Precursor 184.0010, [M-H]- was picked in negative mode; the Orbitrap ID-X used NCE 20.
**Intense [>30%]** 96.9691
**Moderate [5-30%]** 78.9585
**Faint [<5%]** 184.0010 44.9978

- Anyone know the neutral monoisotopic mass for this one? 185.0089
- Elemental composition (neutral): C3H8NO6P
- Precursor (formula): C3H7NO6P-
- Which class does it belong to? Amino acids, peptides, and analogues
- Detected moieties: carboxylic acid, primary amine, phosphate
- Translate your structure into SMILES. NC(COP(=O)(O)O)C(=O)O
- Molecule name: dl-O-Phosphoserine
- Literature-reported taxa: Escherichia coli, Homo sapiens, Caenorhabditis elegans, Arabidopsis thaliana
